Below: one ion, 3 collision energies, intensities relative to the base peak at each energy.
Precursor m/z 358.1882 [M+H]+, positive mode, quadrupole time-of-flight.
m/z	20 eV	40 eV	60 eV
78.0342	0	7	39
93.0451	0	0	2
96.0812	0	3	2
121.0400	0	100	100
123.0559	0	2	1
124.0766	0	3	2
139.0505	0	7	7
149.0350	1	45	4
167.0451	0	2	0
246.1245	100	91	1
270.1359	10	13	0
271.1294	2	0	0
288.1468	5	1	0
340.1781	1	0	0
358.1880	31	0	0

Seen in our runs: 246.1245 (C13H16N3O2+) tops the low-energy scan, 121.0400 (C6H5N2O+) tops the high-energy scan.
{"fragments": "270.1359 C14H16N5O+, 246.1245 C13H16N3O2+, 149.0350 C7H5N2O2+, 121.0400 C6H5N2O+, 78.0342 C5H4N+", "formula": "C18H23N5O3", "name": "6-{2-[5-(propan-2-yl)-1,2,4-oxadiazol-3-yl]azepane-1-carbonyl}pyridine-3-carboxamide", "smiles": "CC(C)c1nc(C2CCCCCN2C(=O)c2ccc(C(N)=O)cn2)no1"}
